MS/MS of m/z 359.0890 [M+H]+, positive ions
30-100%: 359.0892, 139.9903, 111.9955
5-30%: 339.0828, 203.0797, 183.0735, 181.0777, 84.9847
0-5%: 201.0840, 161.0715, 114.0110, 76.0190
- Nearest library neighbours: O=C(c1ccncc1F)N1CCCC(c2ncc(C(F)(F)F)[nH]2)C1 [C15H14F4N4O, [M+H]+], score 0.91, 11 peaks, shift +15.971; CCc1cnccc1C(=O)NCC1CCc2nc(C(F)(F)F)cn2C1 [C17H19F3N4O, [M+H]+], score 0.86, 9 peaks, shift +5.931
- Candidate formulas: C15H14ClF3N4O (+2.5 ppm), C16H15N4O4P (-3.8 ppm), C8H19ClF3N4O4P (+9.1 ppm); 134 CHNOPSFCl formulas within 10 ppm
- Formula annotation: C15H14ClF3N4O
- Fragment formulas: 339.0828 C15H14ClF2N4O+, 203.0797 C9H10F3N2+, 139.9903 C6H3ClNO+
- Which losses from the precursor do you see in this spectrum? FH (hydrogen fluoride) to 339.0828
- SMILES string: O=C(c1ccncc1Cl)N1CCCC(c2ncc(C(F)(F)F)[nH]2)C1
- MS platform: Bruker timsTOF Pro 2
- Which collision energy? stepped 20/40/60 eV
- Collision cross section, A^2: 174.2
